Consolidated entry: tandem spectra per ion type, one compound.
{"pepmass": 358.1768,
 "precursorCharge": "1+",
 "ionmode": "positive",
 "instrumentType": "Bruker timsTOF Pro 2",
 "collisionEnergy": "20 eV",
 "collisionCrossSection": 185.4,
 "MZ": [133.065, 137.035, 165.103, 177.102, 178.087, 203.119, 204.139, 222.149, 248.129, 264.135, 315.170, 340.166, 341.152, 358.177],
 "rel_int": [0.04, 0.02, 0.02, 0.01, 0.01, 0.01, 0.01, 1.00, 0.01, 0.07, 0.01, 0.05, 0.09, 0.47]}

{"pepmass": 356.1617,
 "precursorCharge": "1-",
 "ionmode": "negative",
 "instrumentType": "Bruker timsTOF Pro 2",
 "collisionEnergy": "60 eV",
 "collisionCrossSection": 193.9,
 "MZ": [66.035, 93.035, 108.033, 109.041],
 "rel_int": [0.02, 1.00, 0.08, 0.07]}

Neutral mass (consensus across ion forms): 357.1695 from 358.1768 as [M+H]+; 357.1690 from 356.1617 as [M-H]-
{"formula": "C19H23N3O4", "fragments": "from the [M+H]+ precursor, 341.152 C19H21N2O4+; 340.166 C19H22N3O3+; 264.135 C13H18N3O3+; 222.149 C13H20NO2+; 133.065 C9H9O+", "smiles": "CC1(C)CN(C(=O)c2cc(C(N)=O)c[nH]2)CC(COc2ccccc2)O1"}
